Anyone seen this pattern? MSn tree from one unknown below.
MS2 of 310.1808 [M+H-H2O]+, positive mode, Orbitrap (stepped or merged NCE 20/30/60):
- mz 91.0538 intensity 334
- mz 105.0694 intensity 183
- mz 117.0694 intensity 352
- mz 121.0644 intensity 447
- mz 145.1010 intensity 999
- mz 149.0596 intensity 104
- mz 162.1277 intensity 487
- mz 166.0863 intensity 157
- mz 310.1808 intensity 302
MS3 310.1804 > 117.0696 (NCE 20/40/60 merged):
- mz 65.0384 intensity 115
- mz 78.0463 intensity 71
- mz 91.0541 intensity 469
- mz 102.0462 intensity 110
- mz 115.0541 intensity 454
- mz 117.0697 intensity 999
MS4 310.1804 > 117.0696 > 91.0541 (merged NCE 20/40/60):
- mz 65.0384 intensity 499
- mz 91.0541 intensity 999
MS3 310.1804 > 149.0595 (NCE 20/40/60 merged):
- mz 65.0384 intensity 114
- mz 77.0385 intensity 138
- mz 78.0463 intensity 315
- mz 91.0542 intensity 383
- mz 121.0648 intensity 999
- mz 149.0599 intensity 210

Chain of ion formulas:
C20H24NO2+ -(C11H15NO2)-> C9H9+ -(C2H2)-> C7H7+
C20H24NO2+ -(C11H15N)-> C9H9O2+
Formula: C20H25NO3
Smiles: COc1cccc(CC(=O)NCC(C)(O)CCc2ccccc2)c1
